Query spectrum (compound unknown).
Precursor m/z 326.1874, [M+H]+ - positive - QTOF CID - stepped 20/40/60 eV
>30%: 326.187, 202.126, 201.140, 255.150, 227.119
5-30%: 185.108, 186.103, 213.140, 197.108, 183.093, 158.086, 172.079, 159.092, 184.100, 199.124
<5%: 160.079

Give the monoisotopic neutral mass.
325.1790
Neutral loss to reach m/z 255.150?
C3H5NO
Empirical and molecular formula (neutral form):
C19H23N3O2
What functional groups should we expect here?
amide, benzene ring, pyridine
Please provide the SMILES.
CC(=O)N1CC(C(=O)Nc2c(C(C)C)c(C)nc3ccccc23)C1
